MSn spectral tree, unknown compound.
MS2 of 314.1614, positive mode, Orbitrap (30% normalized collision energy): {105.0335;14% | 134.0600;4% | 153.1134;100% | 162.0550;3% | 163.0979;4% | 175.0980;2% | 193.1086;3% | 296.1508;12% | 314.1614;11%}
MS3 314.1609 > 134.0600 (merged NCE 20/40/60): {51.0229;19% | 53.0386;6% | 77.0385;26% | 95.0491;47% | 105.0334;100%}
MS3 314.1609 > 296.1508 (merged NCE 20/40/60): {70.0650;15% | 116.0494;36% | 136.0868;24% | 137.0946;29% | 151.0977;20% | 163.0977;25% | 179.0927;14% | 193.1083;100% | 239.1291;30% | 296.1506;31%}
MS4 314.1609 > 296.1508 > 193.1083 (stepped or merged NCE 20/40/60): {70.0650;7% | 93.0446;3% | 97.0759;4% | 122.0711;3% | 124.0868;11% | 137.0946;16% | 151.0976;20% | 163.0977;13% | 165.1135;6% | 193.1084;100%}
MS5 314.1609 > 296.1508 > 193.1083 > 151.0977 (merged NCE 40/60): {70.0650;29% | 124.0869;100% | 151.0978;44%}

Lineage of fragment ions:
C16H20N5O2+ -(C8H12N4O)-> C8H8NO+
C16H20N5O2+ -(H2O)-> C16H18N5O+ -(C7H5N)-> C9H13N4O+ -(C2H2O)-> C7H11N4+
ADDUCT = [M+H]+
FORMULA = C16H19N5O2
SMILES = CN(C)c1ccnc(CNC(=O)CNC(=O)c2ccccc2)n1
